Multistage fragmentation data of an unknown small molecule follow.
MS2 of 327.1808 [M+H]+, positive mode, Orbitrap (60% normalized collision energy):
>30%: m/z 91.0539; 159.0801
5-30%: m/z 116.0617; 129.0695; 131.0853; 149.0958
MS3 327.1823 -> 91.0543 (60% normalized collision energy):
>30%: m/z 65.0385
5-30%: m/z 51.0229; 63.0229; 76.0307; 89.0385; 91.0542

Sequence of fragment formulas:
C18H23N4O2+ -(C11H16N4O2)-> C7H7+
Provide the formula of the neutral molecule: C18H22N4O2. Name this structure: 5-[1-(5,6,7,8-tetrahydronaphthalene-2-carbonyl)piperidin-2-yl]-2,3-dihydro-1H-1,2,4-triazol-3-one. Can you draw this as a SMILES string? O=C(c1ccc2c(c1)CCCC2)N1CCCCC1c1nc(=O)[nH][nH]1.
